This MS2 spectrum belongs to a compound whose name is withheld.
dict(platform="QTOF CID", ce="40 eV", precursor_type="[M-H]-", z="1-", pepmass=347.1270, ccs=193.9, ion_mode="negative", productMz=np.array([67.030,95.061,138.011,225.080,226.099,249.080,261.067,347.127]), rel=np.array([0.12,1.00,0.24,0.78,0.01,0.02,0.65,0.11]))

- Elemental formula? C17H21ClN4O2
- Structure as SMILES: CCn1cc(C(=O)Nc2ccc(CN3CCOCC3)c(Cl)c2)cn1
